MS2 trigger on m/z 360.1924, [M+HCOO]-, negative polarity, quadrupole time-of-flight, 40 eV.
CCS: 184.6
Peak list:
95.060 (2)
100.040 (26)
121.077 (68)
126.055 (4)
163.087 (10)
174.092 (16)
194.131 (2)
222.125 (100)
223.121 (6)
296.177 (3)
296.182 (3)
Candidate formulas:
C18H25N3O2 (-1.5 ppm), C15H26FN3O3 (-5.1 ppm), C17H30ClNO2 (-7.3 ppm); 18 CHNOPSFCl formulas within 10 ppm
Empirical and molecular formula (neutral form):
C18H25N3O2
Elemental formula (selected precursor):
C19H26N3O4-
Give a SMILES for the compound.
Cc1n[nH]c(C)c1C(C)CC(=O)NCC(O)Cc1ccccc1
